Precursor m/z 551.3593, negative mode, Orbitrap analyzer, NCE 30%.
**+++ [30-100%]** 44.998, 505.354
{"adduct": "[M+HCOO]-", "candidate_formulas": "C26H47ClN8 (-0.2 ppm), C30H50O6 (+0.7 ppm), C21H44F2N10O2 (-1.1 ppm), C22H48FN8O2P (-2.2 ppm), C28H47FN4O3 (-4.2 ppm); 28 CHNOPSFCl formulas within 5 ppm", "formula": "C30H50O6", "precursor_ion": "C31H51O8-", "fragments": "505.354 C30H49O6-", "np_class": "Terpenoids; Triterpenoids; Oleanane triterpenoids", "smiles": "CC1(C)CC2C3=CCC4C5(C)CCC(O)C(C)(CO)C5CCC4(C)C3(C)CC(O)C2(CO)C(O)C1O", "reported_from": "Gymnema sylvestre, Camellia sasanqua, among others"}
